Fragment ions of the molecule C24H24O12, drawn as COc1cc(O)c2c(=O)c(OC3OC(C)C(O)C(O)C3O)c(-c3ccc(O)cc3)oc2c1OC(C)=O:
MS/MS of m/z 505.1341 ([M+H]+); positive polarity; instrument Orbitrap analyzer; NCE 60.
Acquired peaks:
# dominant
317.0659 [C16H13O7+], 302.0425 [C15H10O7+], 71.0489 [C4H7O+]
# intermediate
85.0281 [C4H5O2+], 57.0333 [C3H5O+]
# minor
45.0334 [C2H5O+], 285.0399 [C15H9O6+]
